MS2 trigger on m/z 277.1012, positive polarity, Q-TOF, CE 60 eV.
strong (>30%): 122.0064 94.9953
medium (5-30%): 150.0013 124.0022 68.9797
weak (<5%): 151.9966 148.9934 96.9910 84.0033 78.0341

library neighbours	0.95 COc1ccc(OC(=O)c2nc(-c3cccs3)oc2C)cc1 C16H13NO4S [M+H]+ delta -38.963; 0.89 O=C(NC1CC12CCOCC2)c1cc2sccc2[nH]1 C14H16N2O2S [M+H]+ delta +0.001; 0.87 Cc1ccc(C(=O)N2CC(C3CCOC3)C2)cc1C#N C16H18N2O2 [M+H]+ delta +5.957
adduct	[M+H]+
neutral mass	276.0932
formula	C14H16N2O2S
smiles	CCN(C(=O)c1nc(-c2cccs2)oc1C)C1CC1
